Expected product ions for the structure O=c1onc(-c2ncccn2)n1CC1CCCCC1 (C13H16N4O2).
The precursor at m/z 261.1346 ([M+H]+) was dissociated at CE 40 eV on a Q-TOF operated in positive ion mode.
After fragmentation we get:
small peaks (≤ 5 %): 97.101 [C7H13+]
mid-size peaks (5–30 %): 122.036 165.041 [C6H5N4O2+]
big peaks (> 30 %): 79.029 [C4H3N2+] 121.051 [C5H5N4+]
CCS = 160.5
